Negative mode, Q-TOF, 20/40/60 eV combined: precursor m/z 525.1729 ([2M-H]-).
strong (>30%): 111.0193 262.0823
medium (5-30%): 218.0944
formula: C12H13N3O4
smiles: Cc1ccc(C(=O)NCCn2cnc(C(=O)O)c2)o1
